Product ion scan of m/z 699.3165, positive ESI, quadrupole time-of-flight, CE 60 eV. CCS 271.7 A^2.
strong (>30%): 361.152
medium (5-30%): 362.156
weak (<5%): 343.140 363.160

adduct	[2M+Na]+
neutral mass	338.1630
formula	C20H22N2O3
precursor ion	C40H44N4NaO6+
